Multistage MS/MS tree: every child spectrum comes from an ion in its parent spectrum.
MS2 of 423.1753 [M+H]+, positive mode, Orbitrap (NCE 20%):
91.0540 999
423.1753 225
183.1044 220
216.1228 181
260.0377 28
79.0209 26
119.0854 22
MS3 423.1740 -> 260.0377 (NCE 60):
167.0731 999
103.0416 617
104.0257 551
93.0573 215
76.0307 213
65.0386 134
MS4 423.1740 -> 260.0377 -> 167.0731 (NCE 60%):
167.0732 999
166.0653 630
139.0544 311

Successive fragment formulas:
C24H27N2O3S+ -(C11H17N)-> C13H10NO3S+
FORMULA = C24H26N2O3S
SMILES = CCCCN(Cc1ccccc1)C(=O)c1ccc(S(=O)(=O)Nc2ccccc2)cc1
